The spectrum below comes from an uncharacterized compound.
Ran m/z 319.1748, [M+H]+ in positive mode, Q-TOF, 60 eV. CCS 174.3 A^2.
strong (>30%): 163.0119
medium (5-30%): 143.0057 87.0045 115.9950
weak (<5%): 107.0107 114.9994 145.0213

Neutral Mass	318.1667
Precursor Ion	C14H22F3N4O+
Fragments	163.0119 C5H2F3N2O+, 143.0057 C5HF2N2O+
Formula	C14H21F3N4O
Groups	amide; secondary amine; piperazine; pyrazole; trifluoromethyl
Smiles	CC1CN(C(=O)c2cnn(C(C)C)c2C(F)(F)F)CC(C)N1
